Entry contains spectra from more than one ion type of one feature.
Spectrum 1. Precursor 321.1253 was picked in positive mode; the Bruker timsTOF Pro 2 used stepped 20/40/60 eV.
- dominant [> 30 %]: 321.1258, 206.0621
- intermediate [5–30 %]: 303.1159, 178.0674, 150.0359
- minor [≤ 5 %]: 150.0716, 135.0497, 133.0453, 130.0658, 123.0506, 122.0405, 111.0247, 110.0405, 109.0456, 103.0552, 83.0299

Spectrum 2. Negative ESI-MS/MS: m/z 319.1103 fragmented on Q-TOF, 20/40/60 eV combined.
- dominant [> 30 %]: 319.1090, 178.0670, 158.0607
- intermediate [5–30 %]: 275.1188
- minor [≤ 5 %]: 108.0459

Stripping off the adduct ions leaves 320.1180 from 321.1253 as [M+H]+, 320.1176 from 319.1103 as [M-H]-.
- What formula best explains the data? C16H17FN2O4
- Top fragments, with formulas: from the [M+H]+ precursor, 303.1159 C16H16FN2O3+, 206.0621 C11H9FNO2+, 178.0674 C10H9FNO+, 150.0359 C8H5FNO+, 122.0405 C7H5FN+
- Resolved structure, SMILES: O=C(O)C1CCN(C(=O)c2cc(N3CCCC3=O)ccc2F)C1
- Identity: 1-[2-fluoro-5-(2-oxopyrrolidin-1-yl)benzoyl]pyrrolidine-3-carboxylic acid
